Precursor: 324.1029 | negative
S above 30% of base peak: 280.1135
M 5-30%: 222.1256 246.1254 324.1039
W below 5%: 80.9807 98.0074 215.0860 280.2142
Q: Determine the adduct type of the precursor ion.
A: [M-H]-
Q: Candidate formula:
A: C14H19N3O4S
Q: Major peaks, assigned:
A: 280.1135 C13H18N3O2S-, 98.0074 C4H4NS-, 80.9807 C4HS-
Q: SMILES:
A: CN(C)C(=O)N1CCC(C(=O)Nc2cc(C(=O)O)cs2)CC1
Q: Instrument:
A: Bruker timsTOF Pro 2
Q: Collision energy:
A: stepped 20/40/60 eV
Q: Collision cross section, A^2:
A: 182.3
